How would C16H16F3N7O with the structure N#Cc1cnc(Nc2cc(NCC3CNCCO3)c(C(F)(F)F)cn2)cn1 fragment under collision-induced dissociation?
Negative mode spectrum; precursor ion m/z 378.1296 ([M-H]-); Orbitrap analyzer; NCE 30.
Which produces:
248.0808 4
252.0557 5
261.0525 10
262.0598 91
263.0678 19 C13H7N6O-
288.0995 7
290.0785 7
290.1151 5 C15H12N7-
318.1096 41 C16H12N7O-
338.1156 8 C16H13FN7O-
358.1216 100 C16H14F2N7O-
378.1281 18 C16H15F3N7O-
